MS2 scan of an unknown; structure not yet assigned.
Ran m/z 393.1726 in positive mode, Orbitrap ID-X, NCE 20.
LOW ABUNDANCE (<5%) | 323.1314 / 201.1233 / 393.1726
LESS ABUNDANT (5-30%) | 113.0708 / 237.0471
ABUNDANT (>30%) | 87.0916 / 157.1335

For [M+H]+ the neutral molecule weighs 393.1726 - 1.0073 = 392.1653.
Of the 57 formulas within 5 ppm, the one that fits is C19H22F2N4O3 (-1.7 ppm, RDBE 10).
Fragment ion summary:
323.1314 C15H17F2N4O2+, loss of C4H6O
237.0471 C11H7F2N2O2+, loss of C8H16N2O
157.1335 C8H17N2O+, loss of C11H6F2N2O2
113.0708 C5H9N2O+, loss of C14H14F2N2O2
87.0916 C4H11N2+, loss of C15H12F2N2O3
What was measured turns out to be CC(C)C(=O)N1CCN(C(=O)NCc2cc(-c3ccc(F)cc3F)on2)CC1, i.e. C19H22F2N4O3.
